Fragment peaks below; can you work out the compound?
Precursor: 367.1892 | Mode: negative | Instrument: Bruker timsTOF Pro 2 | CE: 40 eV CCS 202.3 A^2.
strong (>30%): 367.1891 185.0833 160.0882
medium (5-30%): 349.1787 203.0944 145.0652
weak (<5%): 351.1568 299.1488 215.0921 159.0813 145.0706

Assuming [M-H]-, what neutral mass results? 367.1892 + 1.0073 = 368.1965 Da.
Neutral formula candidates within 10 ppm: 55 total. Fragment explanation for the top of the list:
C19H24N6O2 +1.1 ppm, 99%
C19H32N2OS2 +2.4 ppm, 99%
C18H28N2O6 +4.7 ppm, 99%
Both C19H24N6O2 and C18H28N2O6 annotate the same product ions, yet the formula is C19H24N6O2 (+1.1 ppm, RDBE 11).
My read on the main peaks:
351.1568 C18H19N6O2-, loss of CH4
349.1787 C19H21N6O-, loss of water (H2O)
203.0944 C10H11N4O-, loss of C9H12N2O
185.0833 C10H9N4-, loss of C9H14N2O2
160.0882 C9H10N3-, loss of C10H13N3O2
Cleavage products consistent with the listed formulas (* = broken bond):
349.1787 *C1CC(Cn2cccn2)CC1NC(=O)c1ccc2[nH]c(N(C)C)nc2c1
203.0944 *NC(=O)c1ccc2[nH]c(N(C)C)nc2c1
160.0882 *c1ccc2[nH]c(N(C)C)nc2c1
Structure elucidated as CN(C)c1nc2cc(C(=O)NC3CC(Cn4cccn4)CC3O)ccc2[nH]1; its formula is C19H24N6O2.
